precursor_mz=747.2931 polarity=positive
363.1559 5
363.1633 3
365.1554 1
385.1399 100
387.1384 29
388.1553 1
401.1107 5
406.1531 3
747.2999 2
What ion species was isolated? [2M+Na]+. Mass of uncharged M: 362.1510. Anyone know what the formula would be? C18H23ClN4O2. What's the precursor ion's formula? C36H46Cl2N8NaO4+. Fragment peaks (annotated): 385.1399 C18H23ClN4NaO2+. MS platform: Bruker timsTOF Pro 2. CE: 20 eV. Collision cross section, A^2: 275.8.
